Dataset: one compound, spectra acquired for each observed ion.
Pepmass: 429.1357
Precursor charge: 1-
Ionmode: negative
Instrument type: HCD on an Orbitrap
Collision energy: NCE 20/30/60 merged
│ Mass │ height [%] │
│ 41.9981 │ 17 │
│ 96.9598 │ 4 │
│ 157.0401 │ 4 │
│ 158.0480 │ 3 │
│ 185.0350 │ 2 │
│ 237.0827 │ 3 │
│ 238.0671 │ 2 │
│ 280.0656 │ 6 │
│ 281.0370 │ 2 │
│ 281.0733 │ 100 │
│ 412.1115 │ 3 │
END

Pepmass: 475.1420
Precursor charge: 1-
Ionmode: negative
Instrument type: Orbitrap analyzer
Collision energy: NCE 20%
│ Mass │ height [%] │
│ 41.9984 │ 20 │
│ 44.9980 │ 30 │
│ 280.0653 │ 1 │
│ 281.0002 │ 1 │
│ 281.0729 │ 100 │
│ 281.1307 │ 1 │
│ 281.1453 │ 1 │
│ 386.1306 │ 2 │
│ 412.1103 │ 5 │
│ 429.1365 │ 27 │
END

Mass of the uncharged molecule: 430.1430 from 429.1357 as [M-H]-, 430.1438 from 475.1420 as [M+HCOO]-.
{"formula": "C24H19FN4O3", "fragments": "from the [M-H]- precursor, 281.0733 C16H10FN2O2-; 280.0656 C16H9FN2O2-; 157.0401 C9H5N2O-; 41.9981 CNO-", "smiles": "NC(=O)Nc1ccc(CNC(=O)c2ccccc2-c2ncc(-c3ccc(F)cc3)o2)cc1"}
